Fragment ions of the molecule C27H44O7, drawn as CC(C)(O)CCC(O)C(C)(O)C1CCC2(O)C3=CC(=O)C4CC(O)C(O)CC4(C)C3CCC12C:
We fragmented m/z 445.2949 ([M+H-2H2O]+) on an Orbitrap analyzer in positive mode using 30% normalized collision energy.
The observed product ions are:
msms = [
    (371.222, 100),
    (301.181, 52),
    (165.127, 44),
    (99.080, 41)
]
